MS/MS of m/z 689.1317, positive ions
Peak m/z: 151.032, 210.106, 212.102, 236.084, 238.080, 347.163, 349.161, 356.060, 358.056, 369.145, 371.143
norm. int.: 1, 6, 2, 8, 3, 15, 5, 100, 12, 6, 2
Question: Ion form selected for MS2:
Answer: [2M+Na]+
Question: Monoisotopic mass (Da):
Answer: 333.0705
Question: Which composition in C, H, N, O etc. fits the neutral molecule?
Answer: C13H19NO5S2
Question: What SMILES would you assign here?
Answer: Cc1cc(C)c(S(=O)(=O)N2CC(C)(C)OCC2C(=O)O)s1
Question: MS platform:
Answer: Bruker timsTOF Pro 2
Question: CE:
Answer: stepped 20/40/60 eV
Question: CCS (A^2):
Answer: 252.0
